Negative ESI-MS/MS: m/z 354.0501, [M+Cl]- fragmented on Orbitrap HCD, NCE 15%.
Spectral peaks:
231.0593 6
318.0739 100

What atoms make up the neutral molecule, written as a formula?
C15H17N3OS2
Suggested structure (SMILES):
CCNC(=S)NNC(=O)c1csc(C)c1-c1ccccc1
